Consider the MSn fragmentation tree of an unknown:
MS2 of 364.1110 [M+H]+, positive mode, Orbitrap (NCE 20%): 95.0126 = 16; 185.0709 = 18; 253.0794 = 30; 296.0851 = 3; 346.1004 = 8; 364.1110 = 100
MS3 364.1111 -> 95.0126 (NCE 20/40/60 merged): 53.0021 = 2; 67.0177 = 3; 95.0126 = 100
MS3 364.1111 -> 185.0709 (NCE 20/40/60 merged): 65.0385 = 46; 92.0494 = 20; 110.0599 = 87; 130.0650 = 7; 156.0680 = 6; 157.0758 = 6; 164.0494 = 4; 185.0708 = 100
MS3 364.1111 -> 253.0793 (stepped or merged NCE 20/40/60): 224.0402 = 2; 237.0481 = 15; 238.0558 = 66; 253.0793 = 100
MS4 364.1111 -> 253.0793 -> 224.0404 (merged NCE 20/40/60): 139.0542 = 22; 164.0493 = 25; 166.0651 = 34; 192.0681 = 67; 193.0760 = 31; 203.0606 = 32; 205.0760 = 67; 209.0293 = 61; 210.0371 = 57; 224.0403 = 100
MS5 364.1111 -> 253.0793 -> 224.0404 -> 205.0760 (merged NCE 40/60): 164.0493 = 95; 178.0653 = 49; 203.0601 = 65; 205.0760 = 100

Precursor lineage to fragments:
C20H18N3O2S+ -(C15H15N3S)-> C5H3O2+
C20H18N3O2S+ -(C9H9NOS)-> C11H9N2O+
C20H18N3O2S+ -(C5H5NO2)-> C15H13N2S+ -(C2H5)-> C13H8N2S+
- Provide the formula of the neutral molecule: C20H17N3O2S
- Connectivity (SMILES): CCc1ccc2nc(N(Cc3ccccn3)C(=O)c3ccco3)sc2c1
